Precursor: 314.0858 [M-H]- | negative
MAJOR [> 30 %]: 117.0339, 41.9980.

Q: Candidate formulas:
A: C17H17NO3S (+0.5 ppm), C10H23ClN3O2PS (-2.0 ppm), C18H10FN5 (+3.3 ppm), C12H12F3N5O2 (-3.9 ppm), C11H20Cl2FN3O2 (+4.5 ppm); 24 CHNOPSFCl formulas within 5 ppm
Q: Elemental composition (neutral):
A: C17H17NO3S
Q: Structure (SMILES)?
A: O=C(Cc1cccs1)NCCC(O)c1cc2ccccc2o1
Q: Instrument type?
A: Orbitrap ID-X
Q: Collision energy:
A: 60% (normalized)
